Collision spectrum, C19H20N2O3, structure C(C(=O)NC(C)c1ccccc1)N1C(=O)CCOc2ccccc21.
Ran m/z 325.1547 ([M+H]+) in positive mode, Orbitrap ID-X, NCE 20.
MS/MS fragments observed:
w [<5%]: [122.0603]
m [5-30%]: [105.0699]
s [>30%]: [176.0708; 204.0658]
